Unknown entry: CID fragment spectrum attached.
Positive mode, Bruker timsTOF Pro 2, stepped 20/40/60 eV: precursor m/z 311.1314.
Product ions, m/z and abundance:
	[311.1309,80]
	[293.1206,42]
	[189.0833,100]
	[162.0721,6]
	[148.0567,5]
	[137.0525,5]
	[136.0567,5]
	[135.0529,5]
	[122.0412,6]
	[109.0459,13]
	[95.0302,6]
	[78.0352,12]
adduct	[M+H]+
formula	C17H15FN4O
smiles	O=C(NCCc1ccn(-c2ccc(F)cc2)n1)c1ccccn1
